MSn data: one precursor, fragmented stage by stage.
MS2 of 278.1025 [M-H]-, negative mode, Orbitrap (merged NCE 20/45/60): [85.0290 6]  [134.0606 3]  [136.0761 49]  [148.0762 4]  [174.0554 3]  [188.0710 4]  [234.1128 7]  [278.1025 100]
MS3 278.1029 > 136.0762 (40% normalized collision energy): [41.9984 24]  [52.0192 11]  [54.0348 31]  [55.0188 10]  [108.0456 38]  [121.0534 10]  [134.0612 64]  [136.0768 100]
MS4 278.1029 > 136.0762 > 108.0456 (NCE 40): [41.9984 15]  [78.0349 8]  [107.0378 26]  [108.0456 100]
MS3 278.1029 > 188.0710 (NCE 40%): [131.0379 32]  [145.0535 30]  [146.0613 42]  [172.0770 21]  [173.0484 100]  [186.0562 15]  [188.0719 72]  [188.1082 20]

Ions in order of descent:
C14H16NO5- -(C6H6O4)-> C8H10NO- -(C2H4)-> C6H6NO-
C14H16NO5- -(C3H6O3)-> C11H10NO2-
Formula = C14H17NO5
Name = rac-(2R,5S)-5-[(3-hydroxy-2,4-dimethylphenyl)carbamoyl]oxolane-2-carboxylic acid
Smiles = Cc1ccc(NC(=O)C2CCC(C(=O)O)O2)c(C)c1O
